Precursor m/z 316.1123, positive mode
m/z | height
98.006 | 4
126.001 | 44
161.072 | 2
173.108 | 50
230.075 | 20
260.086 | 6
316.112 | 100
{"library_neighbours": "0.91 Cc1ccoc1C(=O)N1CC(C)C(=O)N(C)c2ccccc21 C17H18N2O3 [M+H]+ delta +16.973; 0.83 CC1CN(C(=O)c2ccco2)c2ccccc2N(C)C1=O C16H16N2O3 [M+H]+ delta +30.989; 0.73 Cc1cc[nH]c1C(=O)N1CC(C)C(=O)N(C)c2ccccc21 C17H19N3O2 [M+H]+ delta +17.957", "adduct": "[M+H]+", "formula": "C16H17N3O2S", "precursor_ion": "C16H18N3O2S+", "fragments": "260.086 C13H14N3OS+; 230.075 C12H12N3S+; 173.108 C11H13N2+; 126.001 C5H4NOS+; 98.006 C4H4NS+", "rdbe": "10", "smiles": "Cc1ncc(C(=O)N2CC(C)C(=O)N(C)c3ccccc32)s1", "instrument": "Bruker timsTOF Pro 2", "collision_energy": "20 eV", "ccs": "174.7"}
